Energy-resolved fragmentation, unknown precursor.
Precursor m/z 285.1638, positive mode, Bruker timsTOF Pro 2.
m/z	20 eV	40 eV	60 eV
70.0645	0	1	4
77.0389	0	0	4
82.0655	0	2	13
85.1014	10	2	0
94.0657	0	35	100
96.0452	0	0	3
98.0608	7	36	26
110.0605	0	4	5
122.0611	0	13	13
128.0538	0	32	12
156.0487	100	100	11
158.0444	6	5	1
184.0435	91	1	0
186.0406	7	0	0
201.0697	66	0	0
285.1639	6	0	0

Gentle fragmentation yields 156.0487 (C7H10NOS+) as the main ion, while stronger fragmentation makes 94.0657 (C6H8N+) the main ion.
ADDUCT	[M+H]+
FRAGMENTS	201.0697 C8H13N2O2S+, 184.0435 C8H10NO2S+, 156.0487 C7H10NOS+, 128.0538 C6H10NS+, 122.0611 C7H8NO+, 98.0608 C5H8NO+, 94.0657 C6H8N+, 82.0655 C5H8N+
FORMULA	C14H24N2O2S
SMILES	CCC(C)(CC)NC(=O)C1CSC2(C)CCC(=O)N12
